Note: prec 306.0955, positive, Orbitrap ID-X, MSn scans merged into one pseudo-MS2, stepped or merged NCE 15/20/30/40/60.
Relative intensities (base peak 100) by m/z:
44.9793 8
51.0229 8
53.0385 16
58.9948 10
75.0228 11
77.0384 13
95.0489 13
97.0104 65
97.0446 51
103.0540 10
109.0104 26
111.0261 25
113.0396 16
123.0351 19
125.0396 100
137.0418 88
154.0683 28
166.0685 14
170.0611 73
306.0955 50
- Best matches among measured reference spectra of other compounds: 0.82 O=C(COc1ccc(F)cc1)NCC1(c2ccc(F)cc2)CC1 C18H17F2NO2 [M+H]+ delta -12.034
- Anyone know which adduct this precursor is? [M+H]+
- Monoisotopic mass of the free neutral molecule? 305.0886
- Formula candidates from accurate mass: C8H20FN3O4S2 (+1.0 ppm), C16H16FNO2S (-1.2 ppm), C9H16N5O5P (-2.2 ppm), C11H11N7O4 (+3.2 ppm), C10H22Cl2FN3S (-4.4 ppm); 23 CHNOPSFCl formulas within 5 ppm
- Suggest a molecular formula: C16H16FNO2S
- Motif-indicating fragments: 77.0384 = phenyl
- Deduced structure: O=C(COc1ccccc1F)NCC1(c2cccs2)CC1
